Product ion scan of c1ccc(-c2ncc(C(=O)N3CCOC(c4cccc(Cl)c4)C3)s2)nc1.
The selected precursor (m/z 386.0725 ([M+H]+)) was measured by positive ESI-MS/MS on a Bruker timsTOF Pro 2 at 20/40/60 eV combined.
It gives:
Ion m/z	Height	Annotation
386.0735	100.0	C19H17ClN3O2S+
191.0167	3.9
189.0123	37.7	C9H5N2OS+
163.0326	8.3	C8H7N2S+
161.0173	48.2	C8H5N2S+
122.0062	8.0
105.0451	15.1
78.0341	4.0	C5H4N+
